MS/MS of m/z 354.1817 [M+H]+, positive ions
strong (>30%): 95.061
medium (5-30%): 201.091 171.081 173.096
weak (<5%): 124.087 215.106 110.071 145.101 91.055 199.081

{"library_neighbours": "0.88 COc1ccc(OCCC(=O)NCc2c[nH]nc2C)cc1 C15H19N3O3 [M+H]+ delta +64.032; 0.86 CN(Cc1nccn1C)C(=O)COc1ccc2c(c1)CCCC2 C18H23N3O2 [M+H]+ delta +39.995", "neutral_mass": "353.1739", "formula": "C20H23N3O3", "fragments": "201.091 C13H13O2+, 173.096 C12H13O+, 171.081 C12H11O+, 124.087 C6H10N3+, 95.061 C5H7N2+", "smiles": "CN(Cc1cnn(C)c1)C(=O)COc1ccc2oc3c(c2c1)CCCC3", "instrument": "Bruker timsTOF Pro 2", "collision_energy": "40 eV", "ccs": "175.2"}
